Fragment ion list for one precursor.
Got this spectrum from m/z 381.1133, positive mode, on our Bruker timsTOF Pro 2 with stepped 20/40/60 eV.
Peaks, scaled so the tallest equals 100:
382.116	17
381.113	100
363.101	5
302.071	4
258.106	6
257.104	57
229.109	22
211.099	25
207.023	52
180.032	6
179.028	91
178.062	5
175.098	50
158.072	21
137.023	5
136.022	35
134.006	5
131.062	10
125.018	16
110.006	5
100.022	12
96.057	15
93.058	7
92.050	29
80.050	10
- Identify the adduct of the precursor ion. [M+H]+
- Molecular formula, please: C18H16N6O2S
- Resolved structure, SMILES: O=C(CCc1nc(-c2ccsc2)no1)Nc1ccn(Cc2ccncc2)n1
